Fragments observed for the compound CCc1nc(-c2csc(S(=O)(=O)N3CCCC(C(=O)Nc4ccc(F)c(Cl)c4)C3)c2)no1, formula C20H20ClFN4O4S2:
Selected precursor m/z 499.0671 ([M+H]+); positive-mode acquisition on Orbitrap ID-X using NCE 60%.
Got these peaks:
dominant | 242.9892 [C8H7N2O3S2+] 138.9956
intermediate | 57.0331 [C3H5O+] 218.0747 207.0335 274.1011 206.0747 83.0724 [C5H9N+] 195.0219 201.0476 179.0273 [C8H7N2OS+]
minor | 123.0008 82.0646 [C5H8N+] 167.0270 189.0472 326.0633 [C13H16N3O3S2+] 144.0002 84.0803 [C5H10N+] 125.0158 193.0429
